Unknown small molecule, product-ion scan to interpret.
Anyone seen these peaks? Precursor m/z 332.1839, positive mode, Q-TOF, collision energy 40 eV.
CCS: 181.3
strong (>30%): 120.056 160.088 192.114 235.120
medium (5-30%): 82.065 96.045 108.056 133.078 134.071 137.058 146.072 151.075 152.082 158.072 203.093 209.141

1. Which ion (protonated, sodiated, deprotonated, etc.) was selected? [M+H]+
2. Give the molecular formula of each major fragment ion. 235.120 C11H15N4O2+; 192.114 C10H14N3O+; 160.088 C9H10N3+; 152.082 C7H10N3O+; 120.056 C6H6N3+
3. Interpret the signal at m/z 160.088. C9H10N3+
4. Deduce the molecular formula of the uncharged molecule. C15H21N7O2
5. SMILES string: CCn1nncc1C(=O)NCC1CC(OC)CN1c1ccncn1
